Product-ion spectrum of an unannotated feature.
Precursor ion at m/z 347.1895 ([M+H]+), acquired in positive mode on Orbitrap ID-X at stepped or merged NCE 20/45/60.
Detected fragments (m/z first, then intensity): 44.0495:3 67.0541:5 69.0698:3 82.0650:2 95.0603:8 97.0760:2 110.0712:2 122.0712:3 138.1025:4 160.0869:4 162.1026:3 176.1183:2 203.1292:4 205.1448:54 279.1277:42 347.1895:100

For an [M+H]+ ion, the uncharged species has mass 347.1895 - 1.0073 = 346.1822 Da.
Of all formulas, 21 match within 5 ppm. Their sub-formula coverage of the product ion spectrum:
C18H26N4OS -1.5 ppm, 100%
C15H24F2N4O3 +1.7 ppm, 94%
C10H28ClFN8S -2.3 ppm, 74%
C11H23FN10S +3.0 ppm, 69%
In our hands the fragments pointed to C18H26N4OS: -1.5 ppm, RDBE 8.
Proposed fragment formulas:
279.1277 C13H19N4OS+, loss of C5H8
205.1448 C11H17N4+, loss of C7H10OS
203.1292 C11H15N4+, loss of C7H12OS
95.0603 C5H7N2+, loss of C13H20N2OS
67.0541 C5H7+, loss of C13H20N4OS
We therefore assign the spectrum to Cc1ccc(N2CC3CN(C(=O)CSC4CCCC4)CC3C2)nn1, a compound of formula C18H26N4OS.
